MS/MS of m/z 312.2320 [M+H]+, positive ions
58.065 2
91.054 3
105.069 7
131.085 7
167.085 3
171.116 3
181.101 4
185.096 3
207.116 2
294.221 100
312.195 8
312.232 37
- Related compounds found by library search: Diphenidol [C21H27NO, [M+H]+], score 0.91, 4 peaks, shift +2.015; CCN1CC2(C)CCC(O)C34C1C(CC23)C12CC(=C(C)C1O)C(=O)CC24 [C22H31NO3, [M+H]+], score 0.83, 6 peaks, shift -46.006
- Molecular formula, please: C21H29NO
- Connectivity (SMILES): CN(C)CCCC(C)(O)C(Cc1ccccc1)c1ccccc1
- Record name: 6-(dimethylamino)-3-methyl-1,2-diphenyl-3-hexanol
- Instrument: Orbitrap ID-X
- Energy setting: NCE 20%
